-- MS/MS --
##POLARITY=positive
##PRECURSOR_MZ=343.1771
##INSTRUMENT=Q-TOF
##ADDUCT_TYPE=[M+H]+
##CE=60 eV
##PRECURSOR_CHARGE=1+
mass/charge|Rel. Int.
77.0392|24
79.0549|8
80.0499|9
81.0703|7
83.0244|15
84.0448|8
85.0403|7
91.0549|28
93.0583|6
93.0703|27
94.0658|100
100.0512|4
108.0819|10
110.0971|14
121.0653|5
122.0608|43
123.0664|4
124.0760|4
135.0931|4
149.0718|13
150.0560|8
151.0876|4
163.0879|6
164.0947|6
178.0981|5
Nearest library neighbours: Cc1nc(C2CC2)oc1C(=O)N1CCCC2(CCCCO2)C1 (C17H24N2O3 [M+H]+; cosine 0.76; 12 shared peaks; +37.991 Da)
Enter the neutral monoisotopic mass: 342.1692
Formula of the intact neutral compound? C18H22N4O3
Fragmentation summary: 122.0608 C7H8NO+, 94.0658 C6H8N+, 93.0703 C7H9+, 91.0549 C7H7+, 83.0244 C3H3N2O+
In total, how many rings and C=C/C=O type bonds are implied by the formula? 10
Resolved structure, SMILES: Cc1nnc(C23CCCC2CN(C(=O)c2oc(C4CC4)nc2C)C3)o1
